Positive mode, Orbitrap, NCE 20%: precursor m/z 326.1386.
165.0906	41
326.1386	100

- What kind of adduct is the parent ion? [M+H]+
- State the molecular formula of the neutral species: C19H19NO4
- Any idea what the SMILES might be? COc1ccc(CCNc2cc(=O)oc3ccccc23)cc1OC
- Identified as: 4-{[2-(3,4-dimethoxyphenyl)ethyl]amino}-2H-chromen-2-one
